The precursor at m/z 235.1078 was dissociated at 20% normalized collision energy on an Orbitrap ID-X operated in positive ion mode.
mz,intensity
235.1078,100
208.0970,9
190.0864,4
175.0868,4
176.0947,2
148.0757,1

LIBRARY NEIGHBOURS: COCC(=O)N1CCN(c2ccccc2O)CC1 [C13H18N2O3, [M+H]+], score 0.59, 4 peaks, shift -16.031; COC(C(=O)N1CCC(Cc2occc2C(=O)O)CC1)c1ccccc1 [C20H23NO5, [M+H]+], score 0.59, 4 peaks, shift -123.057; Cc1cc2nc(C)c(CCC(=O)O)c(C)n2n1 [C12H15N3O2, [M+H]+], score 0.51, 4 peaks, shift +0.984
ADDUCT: [M+H]+
FORMULA: C12H14N2O3
FRAGMENTS: 175.0868 C10H11N2O+
NEUTRAL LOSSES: C2H4O2 (acetic acid) to 175.0868
RDBE: 7
SMILES: Cc1nc2onc(C)c2c(C)c1CCC(=O)O
NAME: 3-{trimethyl-[1,2]oxazolo[5,4-b]pyridin-5-yl}propanoic acid
